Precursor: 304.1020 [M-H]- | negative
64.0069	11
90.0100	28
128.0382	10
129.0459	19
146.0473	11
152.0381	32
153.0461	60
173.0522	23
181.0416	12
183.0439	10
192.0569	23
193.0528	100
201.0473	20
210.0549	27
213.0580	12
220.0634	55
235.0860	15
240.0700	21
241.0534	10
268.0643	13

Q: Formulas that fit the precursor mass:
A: C14H13F2N5O (+1.5 ppm), C7H21FN5O3PS (+2.0 ppm), C12H18F2N3O2P (-3.9 ppm); 38 CHNOPSFCl formulas within 10 ppm
Q: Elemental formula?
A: C14H13F2N5O
Q: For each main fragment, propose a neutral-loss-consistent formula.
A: 268.0643 C13H7FN5O-; 235.0860 C13H9N5-; 220.0634 C12H6N5-; 146.0473 C6H4N5-
Q: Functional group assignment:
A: aniline nitrogen, benzene ring, pyrazole, pyrimidine
Q: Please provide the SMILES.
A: N(c1ccc(C)c(OC(F)F)c1)c1ncnc2c1cnn2C
Q: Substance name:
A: N-[3-(difluoromethoxy)-4-methylphenyl]-1-methyl-1H-pyrazolo[3,4-d]pyrimidin-4-amine
Q: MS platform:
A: Bruker timsTOF Pro 2
Q: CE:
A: 60 eV
Q: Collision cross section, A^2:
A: 168.5
